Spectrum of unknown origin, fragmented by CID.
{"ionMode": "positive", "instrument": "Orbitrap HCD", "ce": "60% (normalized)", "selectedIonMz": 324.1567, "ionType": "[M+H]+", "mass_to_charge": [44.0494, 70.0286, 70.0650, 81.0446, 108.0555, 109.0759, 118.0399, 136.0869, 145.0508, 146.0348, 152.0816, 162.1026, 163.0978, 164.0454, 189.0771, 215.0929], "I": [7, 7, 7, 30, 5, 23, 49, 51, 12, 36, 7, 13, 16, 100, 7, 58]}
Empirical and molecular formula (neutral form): C16H17N7O. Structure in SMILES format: Cc1cncnc1N1CCN(C(=O)c2ccc3nccn3n2)CC1.
